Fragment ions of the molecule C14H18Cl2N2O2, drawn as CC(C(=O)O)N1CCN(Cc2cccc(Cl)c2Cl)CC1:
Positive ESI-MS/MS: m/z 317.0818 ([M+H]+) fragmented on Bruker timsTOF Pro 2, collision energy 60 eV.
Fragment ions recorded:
peak_mz = np.array([158.977,123.000,113.108,89.039,84.068,84.081,83.061,88.076,72.081,99.000,132.961,70.066,98.084])
h = np.array([100,39,30,15,14,12,9,7,7,6,6,5,5])
assignment = ["C7H5Cl2+","C7H4Cl+","C6H13N2+","C7H5+","C4H8N2+","C5H10N+","C4H7N2+","C4H10NO+","C4H10N+","","","C4H8N+","C5H10N2+"]
